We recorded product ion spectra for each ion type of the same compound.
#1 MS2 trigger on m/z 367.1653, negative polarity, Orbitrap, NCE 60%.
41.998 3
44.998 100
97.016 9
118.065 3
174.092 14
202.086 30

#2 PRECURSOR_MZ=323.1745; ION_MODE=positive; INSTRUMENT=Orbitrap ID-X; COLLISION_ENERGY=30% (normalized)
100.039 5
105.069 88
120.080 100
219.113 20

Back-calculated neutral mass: 322.1671 from 367.1653 as [M+HCOO]-; 322.1672 from 323.1745 as [M+H]+.
{"formula": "C20H22N2O2", "fragments": "from the [M+H]+ precursor, 219.113 C12H15N2O2+; 120.080 C8H10N+; 105.069 C8H9+; 100.039 C4H6NO2+", "smiles": "c1cc(C)ccc1N1CC(C(=O)NC(C)c2ccccc2)CC1=O"}
